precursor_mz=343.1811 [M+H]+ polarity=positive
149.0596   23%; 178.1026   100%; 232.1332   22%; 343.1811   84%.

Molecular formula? C20H23FN2O2
Structure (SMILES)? c1(C(=O)NC2CCCN(c3ccccc3F)C2)ccc(COC)cc1
Instrument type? Orbitrap ID-X
Collision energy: NCE 20%
